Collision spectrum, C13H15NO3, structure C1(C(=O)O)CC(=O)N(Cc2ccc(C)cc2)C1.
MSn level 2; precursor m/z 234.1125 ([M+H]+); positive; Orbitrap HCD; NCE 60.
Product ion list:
```text
(68.0491, 20) C4H6N+
(79.0538, 195) C6H7+
(95.0488, 89)
(103.0538, 111) C8H7+
(105.0695, 1000) C8H9+
```
